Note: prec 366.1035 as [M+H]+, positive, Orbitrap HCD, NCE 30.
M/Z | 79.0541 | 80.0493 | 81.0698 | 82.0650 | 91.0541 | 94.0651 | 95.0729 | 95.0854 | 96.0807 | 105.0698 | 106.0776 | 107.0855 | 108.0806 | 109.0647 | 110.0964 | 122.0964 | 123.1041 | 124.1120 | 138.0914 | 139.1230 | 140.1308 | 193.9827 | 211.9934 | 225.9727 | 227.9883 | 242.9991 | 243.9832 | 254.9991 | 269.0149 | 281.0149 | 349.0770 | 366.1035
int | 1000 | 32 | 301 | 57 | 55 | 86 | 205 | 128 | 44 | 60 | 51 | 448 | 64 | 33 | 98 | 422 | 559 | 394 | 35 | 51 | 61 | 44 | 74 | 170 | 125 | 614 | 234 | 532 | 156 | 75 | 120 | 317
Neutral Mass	365.0965
Formula	C17H20ClN3O2S
Fragments	254.9991 C10H8ClN2O2S+, 242.9991 C9H8ClN2O2S+, 123.1041 C8H13N+, 107.0855 C8H11+, 79.0541 C6H7+
Rdbe	9
Groups	primary amine, sulfonamide, benzene ring, pyridine, pyrrolidine, aryl chloride
Smiles	NCC1CN(S(=O)(=O)c2cccc3c(Cl)ccnc23)C2(CCC2)C1
